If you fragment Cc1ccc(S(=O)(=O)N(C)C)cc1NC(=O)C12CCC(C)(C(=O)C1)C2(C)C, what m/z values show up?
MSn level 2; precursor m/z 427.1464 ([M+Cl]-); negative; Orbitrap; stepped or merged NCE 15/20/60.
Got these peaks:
>30%: 391.169 [C20H27N2O4S-] | 5-30%: 136.040, 151.112 [C10H15O-], 213.069, 283.157, 315.146 | <5%: 169.019, 286.144, 373.158 [C20H25N2O3S-]
